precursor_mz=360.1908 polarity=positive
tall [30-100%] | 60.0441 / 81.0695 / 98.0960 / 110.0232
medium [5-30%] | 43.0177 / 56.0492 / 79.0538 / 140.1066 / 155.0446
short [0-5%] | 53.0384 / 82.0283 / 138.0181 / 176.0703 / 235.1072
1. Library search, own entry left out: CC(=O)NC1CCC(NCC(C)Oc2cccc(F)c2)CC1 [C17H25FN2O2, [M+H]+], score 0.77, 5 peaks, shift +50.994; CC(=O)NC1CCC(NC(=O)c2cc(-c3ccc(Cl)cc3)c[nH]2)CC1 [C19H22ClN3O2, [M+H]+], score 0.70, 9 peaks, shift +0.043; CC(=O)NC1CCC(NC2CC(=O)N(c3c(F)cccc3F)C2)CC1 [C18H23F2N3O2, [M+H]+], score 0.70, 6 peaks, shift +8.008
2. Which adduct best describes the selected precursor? [M+H]+
3. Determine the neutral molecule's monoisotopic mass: 359.1845
4. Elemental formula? C19H25N3O4
5. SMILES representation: CC(=O)NC1CCC(NC(=O)CN2C(=O)C3C4C=CC(C4)C3C2=O)CC1
6. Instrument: Orbitrap ID-X
7. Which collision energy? NCE 60%
